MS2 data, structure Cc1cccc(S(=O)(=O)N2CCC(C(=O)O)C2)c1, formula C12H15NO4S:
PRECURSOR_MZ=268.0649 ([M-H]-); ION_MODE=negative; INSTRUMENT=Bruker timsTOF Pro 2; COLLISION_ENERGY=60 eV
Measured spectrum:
**over 30%** 91.054, 106.065, 107.050, 155.017
**5 to 30%** 63.962, 78.973, 79.980, 170.029
**up to 5%** 77.964, 91.980, 92.026
CCS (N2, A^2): 218.8
